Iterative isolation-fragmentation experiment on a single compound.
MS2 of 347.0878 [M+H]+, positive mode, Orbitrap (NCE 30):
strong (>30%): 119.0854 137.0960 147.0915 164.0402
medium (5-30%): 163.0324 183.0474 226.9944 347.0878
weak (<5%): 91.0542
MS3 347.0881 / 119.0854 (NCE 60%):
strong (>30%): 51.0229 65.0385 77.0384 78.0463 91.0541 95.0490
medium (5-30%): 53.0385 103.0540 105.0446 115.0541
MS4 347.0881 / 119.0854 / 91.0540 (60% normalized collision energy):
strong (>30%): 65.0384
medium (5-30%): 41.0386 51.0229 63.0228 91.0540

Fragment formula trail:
C17H19N2O2S2+, minus C8H8N2O2S2 gives C9H11+, minus C2H4 gives C7H7+
{"formula": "C17H18N2O2S2", "smiles": "Cc1cc(C)c(S(=O)(=O)Nc2nc3c(C)cccc3s2)c(C)c1"}
